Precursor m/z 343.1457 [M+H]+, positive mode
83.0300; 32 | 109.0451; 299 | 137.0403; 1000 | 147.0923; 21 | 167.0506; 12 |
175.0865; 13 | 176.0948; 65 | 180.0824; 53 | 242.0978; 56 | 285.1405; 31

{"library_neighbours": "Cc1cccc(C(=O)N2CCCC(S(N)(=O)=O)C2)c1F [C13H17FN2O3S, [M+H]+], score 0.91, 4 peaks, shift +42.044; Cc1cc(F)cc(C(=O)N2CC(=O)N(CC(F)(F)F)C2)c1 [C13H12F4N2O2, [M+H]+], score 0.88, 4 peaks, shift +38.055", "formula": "C19H19FN2O3", "precursor_ion": "C19H20FN2O3+", "name": "4-[(6-fluoro-2,4-dihydro-1,3-benzodioxin-8-yl)methyl]-3-phenylpiperazin-2-one", "smiles": "O=C1NCCN(Cc2cc(F)cc3c2OCOC3)C1c1ccccc1", "instrument": "Bruker timsTOF Pro 2", "collision_energy": "40 eV", "ccs": "176.4"}
